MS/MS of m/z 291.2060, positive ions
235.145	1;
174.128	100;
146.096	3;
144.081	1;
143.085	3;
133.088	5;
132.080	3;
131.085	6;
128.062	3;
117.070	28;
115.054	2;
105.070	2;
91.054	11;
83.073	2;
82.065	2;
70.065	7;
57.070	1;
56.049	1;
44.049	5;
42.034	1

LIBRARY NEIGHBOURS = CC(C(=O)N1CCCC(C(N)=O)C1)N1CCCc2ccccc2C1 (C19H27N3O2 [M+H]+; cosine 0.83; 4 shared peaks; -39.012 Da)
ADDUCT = [M+H]+
FORMULA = C17H26N2O2
FRAGMENTS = 174.128 C12H16N+; 131.085 C10H11+; 117.070 C9H9+; 91.054 C7H7+; 70.065 C4H8N+
SMILES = CN1CC(NC(=O)OC(C)(C)C)CC(c2ccccc2)C1
INSTRUMENT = Orbitrap ID-X
COLLISION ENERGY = 60% (normalized)
